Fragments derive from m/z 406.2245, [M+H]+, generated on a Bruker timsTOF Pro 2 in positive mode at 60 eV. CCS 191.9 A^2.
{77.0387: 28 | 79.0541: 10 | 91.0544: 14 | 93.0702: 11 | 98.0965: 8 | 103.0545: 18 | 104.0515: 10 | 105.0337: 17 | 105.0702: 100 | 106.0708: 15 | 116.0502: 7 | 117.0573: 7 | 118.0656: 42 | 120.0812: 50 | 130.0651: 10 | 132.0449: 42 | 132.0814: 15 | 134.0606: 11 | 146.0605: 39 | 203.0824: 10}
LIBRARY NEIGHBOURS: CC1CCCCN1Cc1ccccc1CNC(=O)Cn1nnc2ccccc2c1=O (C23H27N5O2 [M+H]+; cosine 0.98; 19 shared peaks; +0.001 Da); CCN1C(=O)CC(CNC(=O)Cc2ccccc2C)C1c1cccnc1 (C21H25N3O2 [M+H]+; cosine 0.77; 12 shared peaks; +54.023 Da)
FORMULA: C23H27N5O2
DIAGNOSTIC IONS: 91.0544 = benzyl/tropylium, 77.0387 = phenyl
SMILES: CC1CCCN(Cc2ccccc2CNC(=O)Cn2nnc3ccccc3c2=O)C1
